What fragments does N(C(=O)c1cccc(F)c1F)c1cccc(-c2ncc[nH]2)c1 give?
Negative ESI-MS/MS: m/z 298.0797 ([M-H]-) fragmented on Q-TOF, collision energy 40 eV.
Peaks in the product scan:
{73.0092, 3%}
{93.0150, 29%}
{113.0214, 46%}
{141.0460, 17%}
{184.0518, 100%}
Ion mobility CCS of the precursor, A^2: 169.1
